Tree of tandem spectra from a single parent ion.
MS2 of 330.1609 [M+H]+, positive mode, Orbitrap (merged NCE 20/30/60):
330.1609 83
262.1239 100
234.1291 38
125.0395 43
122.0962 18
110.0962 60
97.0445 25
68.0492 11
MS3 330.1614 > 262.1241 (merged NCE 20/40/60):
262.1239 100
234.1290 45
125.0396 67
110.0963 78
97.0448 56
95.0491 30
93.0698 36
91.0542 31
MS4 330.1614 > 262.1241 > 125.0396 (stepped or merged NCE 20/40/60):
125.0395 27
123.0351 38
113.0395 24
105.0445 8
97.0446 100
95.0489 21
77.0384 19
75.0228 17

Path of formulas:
C18H21FN3O2+ -(C3H4N2)-> C15H17FNO2+ -(C8H11NO)-> C7H6FO+
FORMULA: C18H20FN3O2
SMILES: O=C(COc1ccccc1F)N1C2CCC1CC(n1cccn1)C2
